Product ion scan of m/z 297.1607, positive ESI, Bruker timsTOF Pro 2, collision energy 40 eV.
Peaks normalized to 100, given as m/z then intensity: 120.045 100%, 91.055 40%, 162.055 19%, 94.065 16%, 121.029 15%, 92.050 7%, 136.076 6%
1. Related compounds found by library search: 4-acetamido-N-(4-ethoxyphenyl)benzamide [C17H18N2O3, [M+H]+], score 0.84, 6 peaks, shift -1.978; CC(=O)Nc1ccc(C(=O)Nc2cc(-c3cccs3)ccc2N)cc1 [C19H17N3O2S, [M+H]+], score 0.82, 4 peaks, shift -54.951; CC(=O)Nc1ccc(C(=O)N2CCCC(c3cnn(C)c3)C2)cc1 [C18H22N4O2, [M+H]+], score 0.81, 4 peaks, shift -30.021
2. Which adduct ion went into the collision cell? [M+H]+
3. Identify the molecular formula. C18H20N2O2
4. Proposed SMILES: CC(=O)Nc1ccc(C(=O)NCCCc2ccccc2)cc1
5. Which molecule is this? 4-acetamido-N-(3-phenylpropyl)benzamide
